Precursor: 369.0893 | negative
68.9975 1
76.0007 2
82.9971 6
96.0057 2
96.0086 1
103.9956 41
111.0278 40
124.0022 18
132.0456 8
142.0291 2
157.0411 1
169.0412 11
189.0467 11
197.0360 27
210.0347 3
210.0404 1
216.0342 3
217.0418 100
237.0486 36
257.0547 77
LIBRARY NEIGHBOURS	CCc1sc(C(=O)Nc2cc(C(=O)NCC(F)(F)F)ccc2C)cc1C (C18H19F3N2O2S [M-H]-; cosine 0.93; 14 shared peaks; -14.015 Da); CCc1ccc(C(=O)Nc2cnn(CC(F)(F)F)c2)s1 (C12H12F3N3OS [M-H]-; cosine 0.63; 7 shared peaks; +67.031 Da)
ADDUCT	[M-H]-
FORMULA	C17H17F3N2O2S
SMILES	CCc1ccsc1C(=O)Nc1cc(C(=O)NCC(F)(F)F)ccc1C
INSTRUMENT	Bruker timsTOF Pro 2
COLLISION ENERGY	40 eV
CCS	185.2
